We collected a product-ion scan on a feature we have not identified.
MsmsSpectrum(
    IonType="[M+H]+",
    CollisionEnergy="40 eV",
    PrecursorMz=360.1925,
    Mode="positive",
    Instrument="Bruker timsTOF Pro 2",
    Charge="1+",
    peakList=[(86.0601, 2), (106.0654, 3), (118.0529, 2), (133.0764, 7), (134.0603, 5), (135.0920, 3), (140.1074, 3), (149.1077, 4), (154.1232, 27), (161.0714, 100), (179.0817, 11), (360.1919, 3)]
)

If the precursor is [M+H]+, then M = 360.1925 - 1.0073 = 359.1852 Da.
How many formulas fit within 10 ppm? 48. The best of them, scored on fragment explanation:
C12H25N9O2S +0.1 ppm, 100%
C19H25N3O4 +2.0 ppm, 100%
C13H26N7O3P +4.9 ppm, 100%
Rather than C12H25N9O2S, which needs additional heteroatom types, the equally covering C19H25N3O4 is selected (+2.0 ppm, RDBE 9).
Breaking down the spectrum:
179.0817 C9H11N2O2+, loss of C10H15NO2
161.0714 C9H9N2O+, loss of C10H17NO3
154.1232 C9H16NO+, loss of C10H10N2O3
134.0603 C8H8NO+, loss of C11H18N2O3
133.0764 C8H9N2+, loss of C11H17NO4
The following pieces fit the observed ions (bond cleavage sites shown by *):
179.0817 *OC(=O)c1ccc(NC2CC2)nc1
161.0714 *C(=O)c1ccc(NC2CC2)nc1
133.0764 *c1ccc(NC2CC2)nc1
Taken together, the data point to 2-(octahydro-2H-1,4-benzoxazin-4-yl)-2-oxoethyl 6-(cyclopropylamino)pyridine-3-carboxylate (C19H25N3O4; O=C(OCC(=O)N1CCOC2CCCCC21)c1ccc(NC2CC2)nc1).
